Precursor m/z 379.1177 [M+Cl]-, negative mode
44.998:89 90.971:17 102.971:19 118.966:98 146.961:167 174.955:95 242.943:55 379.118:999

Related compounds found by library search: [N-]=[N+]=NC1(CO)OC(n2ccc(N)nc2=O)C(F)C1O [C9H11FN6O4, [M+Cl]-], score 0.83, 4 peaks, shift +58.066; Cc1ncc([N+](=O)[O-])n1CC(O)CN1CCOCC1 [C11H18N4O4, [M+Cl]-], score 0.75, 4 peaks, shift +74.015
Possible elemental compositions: C15H28ClF2O2P (-0.2 ppm), C17H20N4O4 (-0.5 ppm), C11H26Cl2N6O2 (-3.3 ppm), C12H29ClN4OS2 (+3.4 ppm); 31 CHNOPSFCl formulas within 5 ppm
Best-fit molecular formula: C17H20N4O4
Which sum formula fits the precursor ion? C17H20ClN4O4-
Fragment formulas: 44.998 CHO2-
What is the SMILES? Cc1noc(C2(NC(=O)Nc3ccc4c(c3)OCO4)CCCCC2)n1
Instrument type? Orbitrap ID-X, MSn scans merged into one pseudo-MS2
Energy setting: merged NCE 15/20/40/60
